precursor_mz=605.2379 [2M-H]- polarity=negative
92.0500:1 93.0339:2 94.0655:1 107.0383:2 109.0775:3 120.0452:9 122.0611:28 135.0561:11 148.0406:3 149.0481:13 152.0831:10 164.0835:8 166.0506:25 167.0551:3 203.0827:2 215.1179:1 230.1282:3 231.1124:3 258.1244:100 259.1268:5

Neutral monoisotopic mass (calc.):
303.1219
What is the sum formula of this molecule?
C15H17N3O4
Major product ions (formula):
258.1244 C14H16N3O2-; 166.0506 C8H8NO3-; 122.0611 C7H8NO-
Molecular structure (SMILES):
c1coc2c1C(C(=O)O)N(C(=O)Cc1cnn(CC)c1)CC2
Instrument:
Bruker timsTOF Pro 2
CE:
60 eV
CCS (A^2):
230.8
